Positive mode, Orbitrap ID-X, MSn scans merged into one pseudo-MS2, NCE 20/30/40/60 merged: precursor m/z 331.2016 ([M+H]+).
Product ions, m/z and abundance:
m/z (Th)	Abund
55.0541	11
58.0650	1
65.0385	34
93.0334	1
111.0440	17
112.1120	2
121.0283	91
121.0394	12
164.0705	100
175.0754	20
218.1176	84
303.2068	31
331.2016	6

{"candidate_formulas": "C19H26N2O3 (-0.1 ppm), C12H26N8OS (-2.1 ppm), C15H30F3O2P (+2.3 ppm); 14 CHNOPSFCl formulas within 5 ppm", "formula": "C19H26N2O3", "fragments": "303.2068 C18H27N2O2+, 218.1176 C13H16NO2+, 175.0754 C11H11O2+, 164.0705 C9H10NO2+, 121.0394 C6H5N2O+, 121.0283 C7H5O2+, 65.0385 C5H5+, 55.0541 C4H7+", "neutral_losses": "CO (carbon monoxide) to 303.2068", "groups": "amide, lactam, benzene ring, piperazine", "smiles": "CC(C)CC1C(=O)NCCN1C(=O)c1ccc(OCC2CC2)cc1"}
